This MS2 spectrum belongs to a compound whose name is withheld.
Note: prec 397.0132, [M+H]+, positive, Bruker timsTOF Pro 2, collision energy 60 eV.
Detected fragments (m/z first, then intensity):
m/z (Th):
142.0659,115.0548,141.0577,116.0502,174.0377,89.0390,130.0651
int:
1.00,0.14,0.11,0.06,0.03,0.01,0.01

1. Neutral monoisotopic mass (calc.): 396.0044
2. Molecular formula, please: C18H13BrN4S
3. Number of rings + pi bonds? 14
4. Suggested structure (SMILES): Brc1ccccc1-c1nnc(SCc2cccc3cccnc23)[nH]1
